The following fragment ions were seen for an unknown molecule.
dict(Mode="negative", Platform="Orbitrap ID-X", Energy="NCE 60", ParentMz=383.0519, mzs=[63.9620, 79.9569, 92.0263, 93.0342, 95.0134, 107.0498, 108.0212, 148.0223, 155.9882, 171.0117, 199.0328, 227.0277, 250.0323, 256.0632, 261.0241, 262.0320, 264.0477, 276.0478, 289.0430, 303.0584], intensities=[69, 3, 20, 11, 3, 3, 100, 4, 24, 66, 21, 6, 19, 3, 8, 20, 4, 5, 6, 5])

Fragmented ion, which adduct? [M-H]-. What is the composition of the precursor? C19H15N2O3S2-. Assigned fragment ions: 199.0328 C11H7N2S-; 171.0117 C7H7O3S-; 155.9882 C6H4O3S-; 107.0498 C7H7O-; 93.0342 C6H5O-; 92.0263 C6H4O-; 79.9569 O3S-; 63.9620 O2S-. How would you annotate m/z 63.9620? O2S-. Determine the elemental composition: C19H16N2O3S2. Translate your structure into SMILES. COc1ccc(S(=O)(=O)Nc2cc(-c3csc(C#N)c3)ccc2C)cc1.
